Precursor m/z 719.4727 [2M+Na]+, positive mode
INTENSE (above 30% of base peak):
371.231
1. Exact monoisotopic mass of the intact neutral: 348.2413
2. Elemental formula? C20H32N2O3
3. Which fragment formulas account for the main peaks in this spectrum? 371.231 C20H32N2NaO3+
4. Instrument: Bruker timsTOF Pro 2
5. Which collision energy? 40 eV
6. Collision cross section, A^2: 267.9
